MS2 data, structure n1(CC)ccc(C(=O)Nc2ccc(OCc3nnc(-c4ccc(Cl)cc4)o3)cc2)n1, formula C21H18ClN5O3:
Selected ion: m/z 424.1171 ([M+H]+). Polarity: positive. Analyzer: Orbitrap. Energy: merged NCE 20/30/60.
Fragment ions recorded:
95.0236 <42>[C4H3N2O+] 113.0342 <7> 123.0550 <66>[C6H7N2O+] 138.9942 <3> 141.0656 <100> 230.0924 <8>[C12H12N3O2+] 231.1002 <15> 275.0697 <2> 406.1059 <3>[C21H17ClN5O2+] 424.1164 <13>[C21H19ClN5O3+]
